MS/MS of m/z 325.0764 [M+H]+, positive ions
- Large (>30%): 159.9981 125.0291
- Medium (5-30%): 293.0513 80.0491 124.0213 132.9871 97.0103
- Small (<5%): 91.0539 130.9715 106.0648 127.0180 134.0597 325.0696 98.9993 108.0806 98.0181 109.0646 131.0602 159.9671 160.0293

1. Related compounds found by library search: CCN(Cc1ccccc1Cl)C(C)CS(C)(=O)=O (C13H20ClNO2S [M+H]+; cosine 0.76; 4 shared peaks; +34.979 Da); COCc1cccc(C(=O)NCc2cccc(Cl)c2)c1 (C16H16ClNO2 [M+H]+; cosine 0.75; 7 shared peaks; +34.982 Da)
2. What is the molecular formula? C15H17ClN2O2S
3. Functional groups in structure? methoxy, urea, benzene ring, thiophene, aryl chloride
4. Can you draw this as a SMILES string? COC(CNC(=O)Nc1ccccc1C)c1ccc(Cl)s1
5. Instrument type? Orbitrap ID-X
6. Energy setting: merged NCE 20/30/60
